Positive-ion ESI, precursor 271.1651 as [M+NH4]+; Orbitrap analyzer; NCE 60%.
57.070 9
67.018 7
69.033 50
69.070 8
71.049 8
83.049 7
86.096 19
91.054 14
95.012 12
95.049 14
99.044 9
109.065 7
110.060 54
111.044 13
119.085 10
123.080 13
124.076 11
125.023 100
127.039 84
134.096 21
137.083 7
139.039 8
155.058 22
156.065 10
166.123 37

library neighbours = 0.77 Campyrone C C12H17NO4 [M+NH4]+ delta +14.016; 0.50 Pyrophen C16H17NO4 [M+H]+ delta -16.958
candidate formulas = C11H21F2NOS (+0.3 ppm), C13H19NO4 (-0.5 ppm), C8H20ClN5O2 (+2.9 ppm), C7H20N5O3P (+3.5 ppm), C14H20FNS (+4.8 ppm)
formula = C13H19NO4
precursor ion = C13H23N2O4+
fragments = 166.123 C10H16NO+; 155.058 C7H9NO3+; 134.096 C9H12N+; 127.039 C6H7O3+; 125.023 C6H5O3+; 110.060 C6H8NO+; 86.096 C5H12N+; 69.033 C4H5O+
class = Organoheterocyclic compounds > Pyrans > Pyranones and derivatives
np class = Polyketides; Cyclic polyketides
smiles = CCC(C)C(NC(C)=O)c1cc(OC)cc(=O)o1
name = Campyrone A
reported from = Aspergillus niger
